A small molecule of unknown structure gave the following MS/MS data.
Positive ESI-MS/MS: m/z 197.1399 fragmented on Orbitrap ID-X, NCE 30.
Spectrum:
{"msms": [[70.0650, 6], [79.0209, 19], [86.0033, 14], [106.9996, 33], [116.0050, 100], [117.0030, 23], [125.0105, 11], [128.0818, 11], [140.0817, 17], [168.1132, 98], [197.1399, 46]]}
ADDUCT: [M+H]+
NEUTRAL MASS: 196.1324
PRECURSOR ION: C9H17N4O+
FRAGMENTS: 168.1132 C8H14N3O+; 140.0817 C6H10N3O+; 128.0818 C5H10N3O+; 70.0650 C4H8N+
FORMULA: C9H16N4O
RDBE: 4
SMILES: Cn1c(CO)nnc1C1CCCNC1
